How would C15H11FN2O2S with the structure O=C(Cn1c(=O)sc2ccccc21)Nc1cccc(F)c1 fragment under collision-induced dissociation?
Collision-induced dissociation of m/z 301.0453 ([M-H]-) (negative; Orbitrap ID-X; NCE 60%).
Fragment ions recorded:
# mz	RA	assignment
57.9752	3
134.0064	29	C7H4NS-
136.0219	100
150.0012	34	C7H4NOS-
